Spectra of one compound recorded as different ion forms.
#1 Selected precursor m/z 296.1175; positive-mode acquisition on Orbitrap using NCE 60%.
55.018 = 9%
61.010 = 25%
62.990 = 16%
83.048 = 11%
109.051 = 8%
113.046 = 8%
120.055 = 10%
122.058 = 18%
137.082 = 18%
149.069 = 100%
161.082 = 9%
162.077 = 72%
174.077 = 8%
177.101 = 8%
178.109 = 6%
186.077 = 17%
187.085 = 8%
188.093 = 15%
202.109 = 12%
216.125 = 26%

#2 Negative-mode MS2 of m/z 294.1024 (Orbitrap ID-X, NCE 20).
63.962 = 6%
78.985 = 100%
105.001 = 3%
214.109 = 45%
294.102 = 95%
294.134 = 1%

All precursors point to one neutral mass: 295.1102 from 296.1175 as [M+H]+, 295.1097 from 294.1024 as [M-H]-.
Formula	C12H17N5O2S
Fragments	from the [M+H]+ precursor, 216.125 C11H14N5+; 186.077 C9H8N5+; 162.077 C7H8N5+; 149.069 C6H7N5+; 61.010 C2H5S+
Smiles	CCCc1cc(N2CC(S(C)(=O)=O)C2)n2ncnc2n1
Name	3-methanesulfonyl-1-{5-propyl-[1,2,4]triazolo[1,5-a]pyrimidin-7-yl}azetidine
